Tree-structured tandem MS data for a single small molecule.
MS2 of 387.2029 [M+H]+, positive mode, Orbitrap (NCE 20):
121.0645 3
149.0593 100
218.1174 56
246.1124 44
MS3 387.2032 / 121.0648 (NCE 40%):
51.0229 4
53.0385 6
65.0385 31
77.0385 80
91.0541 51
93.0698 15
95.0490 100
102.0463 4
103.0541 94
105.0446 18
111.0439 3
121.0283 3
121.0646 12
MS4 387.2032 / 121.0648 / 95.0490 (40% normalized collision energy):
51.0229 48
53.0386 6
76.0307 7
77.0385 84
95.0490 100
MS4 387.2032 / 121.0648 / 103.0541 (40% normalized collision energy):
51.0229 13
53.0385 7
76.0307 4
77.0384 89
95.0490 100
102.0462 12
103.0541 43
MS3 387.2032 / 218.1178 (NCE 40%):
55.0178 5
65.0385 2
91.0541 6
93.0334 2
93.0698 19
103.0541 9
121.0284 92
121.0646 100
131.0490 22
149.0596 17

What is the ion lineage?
C20H27N4O4+, minus C12H18N4O3 gives C8H9O+, minus C2H2 gives C6H7O+
C20H27N4O4+, minus C12H18N4O3 gives C8H9O+, minus H2O gives C8H7+
C20H27N4O4+, minus C7H11N3O2 gives C13H16NO2+
- So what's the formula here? C20H26N4O4
- Resolved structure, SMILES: CCOc1ccccc1C(=O)N1CCCC1C(=O)Nc1cnn(CCOC)c1
